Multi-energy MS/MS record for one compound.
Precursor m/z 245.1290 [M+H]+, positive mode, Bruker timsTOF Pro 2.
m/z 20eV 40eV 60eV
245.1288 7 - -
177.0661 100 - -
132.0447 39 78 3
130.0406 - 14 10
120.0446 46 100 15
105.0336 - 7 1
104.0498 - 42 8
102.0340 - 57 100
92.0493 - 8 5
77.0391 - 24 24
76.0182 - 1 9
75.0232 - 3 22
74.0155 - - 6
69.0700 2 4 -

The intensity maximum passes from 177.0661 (C9H9N2O2+) at low energy to 102.0340 (C7H4N+) at high energy.
Elemental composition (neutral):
C14H16N2O2
Enter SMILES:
c1ccc(C#N)c(OCC(=O)NC2CCCC2)c1
